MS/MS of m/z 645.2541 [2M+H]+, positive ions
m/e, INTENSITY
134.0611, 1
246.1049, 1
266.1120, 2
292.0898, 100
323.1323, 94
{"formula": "C15H16F2N4O2", "smiles": "CNC(=O)c1ccc(C)c(NC(=O)c2ccnn2CC(F)F)c1", "instrument": "Bruker timsTOF Pro 2", "collision_energy": "20/40/60 eV combined", "ccs": "232.6"}
